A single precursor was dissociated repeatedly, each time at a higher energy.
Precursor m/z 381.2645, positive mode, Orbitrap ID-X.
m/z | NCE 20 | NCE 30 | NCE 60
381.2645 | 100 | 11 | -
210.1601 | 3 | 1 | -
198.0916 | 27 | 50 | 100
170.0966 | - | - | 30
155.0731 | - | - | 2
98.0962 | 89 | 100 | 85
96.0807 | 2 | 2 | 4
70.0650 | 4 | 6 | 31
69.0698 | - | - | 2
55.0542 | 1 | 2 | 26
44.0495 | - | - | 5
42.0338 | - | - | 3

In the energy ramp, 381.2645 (C23H33N4O+) starts as the base peak and 198.0916 (C13H12NO+) ends as it.
- Adduct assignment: [M+H]+
- Formula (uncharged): C23H32N4O
- Common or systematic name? 1-[1-METHYL-4-(4-METHYLPHENYL)-1H-PYRROLE-2-CARBONYL]-4-(1-METHYLPIPERIDIN-4-YL)PIPERAZINE
- Structure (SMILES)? Cc1ccc(-c2cc(C(=O)N3CCN(C4CCN(C)CC4)CC3)n(C)c2)cc1
